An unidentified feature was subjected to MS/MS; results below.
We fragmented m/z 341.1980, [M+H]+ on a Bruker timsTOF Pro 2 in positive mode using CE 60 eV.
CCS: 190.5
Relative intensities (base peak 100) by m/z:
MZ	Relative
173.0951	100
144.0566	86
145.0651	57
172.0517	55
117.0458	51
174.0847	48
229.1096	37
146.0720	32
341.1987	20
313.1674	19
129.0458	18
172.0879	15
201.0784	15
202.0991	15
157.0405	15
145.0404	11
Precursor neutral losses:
C2H4 (ethylene) to 313.1674
Identify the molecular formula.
C19H24N4O2
Number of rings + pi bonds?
10
Q: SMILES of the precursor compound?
CCNc1ncnc2cc(C(=O)N3CCOC4(CCCC4)C3)ccc12
What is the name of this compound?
N-ethyl-7-{6-oxa-9-azaspiro[4.5]decane-9-carbonyl}quinazolin-4-amine
